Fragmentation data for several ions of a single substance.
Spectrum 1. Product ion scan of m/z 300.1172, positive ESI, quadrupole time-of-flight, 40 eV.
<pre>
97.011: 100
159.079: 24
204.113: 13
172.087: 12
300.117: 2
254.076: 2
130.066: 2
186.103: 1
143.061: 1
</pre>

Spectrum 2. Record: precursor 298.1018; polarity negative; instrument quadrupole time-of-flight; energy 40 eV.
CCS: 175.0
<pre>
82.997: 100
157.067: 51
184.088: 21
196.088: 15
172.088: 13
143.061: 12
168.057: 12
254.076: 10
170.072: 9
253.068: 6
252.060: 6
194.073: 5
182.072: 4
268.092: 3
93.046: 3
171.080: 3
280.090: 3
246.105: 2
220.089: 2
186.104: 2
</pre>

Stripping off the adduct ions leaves 299.1099 from 300.1172 as [M+H]+; 299.1091 from 298.1018 as [M-H]-.
1. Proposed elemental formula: C16H17N3OS
2. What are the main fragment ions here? from the [M-H]- precursor, 196.088 C12H10N3-; 184.088 C11H10N3-; 172.088 C10H10N3-; 143.061 C9H7N2-; 82.997 C4H3S-
3. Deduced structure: OCCn1nc(-c2ccccc2)cc1NCc1ccsc1
4. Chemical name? 2-(3-phenyl-5-{[(thiophen-3-yl)methyl]amino}-1H-pyrazol-1-yl)ethan-1-ol
